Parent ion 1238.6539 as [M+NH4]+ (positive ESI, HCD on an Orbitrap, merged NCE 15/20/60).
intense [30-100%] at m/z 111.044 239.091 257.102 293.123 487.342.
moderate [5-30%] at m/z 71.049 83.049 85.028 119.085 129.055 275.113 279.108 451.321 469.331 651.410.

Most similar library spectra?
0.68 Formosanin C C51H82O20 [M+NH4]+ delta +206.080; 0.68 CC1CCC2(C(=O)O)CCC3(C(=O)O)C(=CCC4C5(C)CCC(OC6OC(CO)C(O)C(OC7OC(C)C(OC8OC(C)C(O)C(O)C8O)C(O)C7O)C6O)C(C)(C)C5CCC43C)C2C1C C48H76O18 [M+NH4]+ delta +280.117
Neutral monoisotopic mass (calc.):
1220.6190
Neutral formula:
C59H96O26
What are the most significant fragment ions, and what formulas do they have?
293.123 C12H21O8+, 257.102 C12H17O6+, 239.091 C12H15O5+, 111.044 C6H7O2+, 83.049 C5H7O+
What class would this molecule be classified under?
Prenol lipids / Terpene glycosides
Biosynthetic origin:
Terpenoids > Triterpenoids > Oleanane triterpenoids
Translate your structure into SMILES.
CC1OC(OC2C(O)COC(OC3C(C)OC(OC4C(OC(=O)C56CCC(C)(C)CC5C5=CCC7C8(C)CC(O)C(OC9OC(C)C(O)C(O)C9O)C(C)(CO)C8CCC7(C)C5(C)CC6O)OC(C)C(O)C4O)C(O)C3O)C2O)C(O)C(O)C1O
Name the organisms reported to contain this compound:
Bellis perennis, Aster bellidiastrum
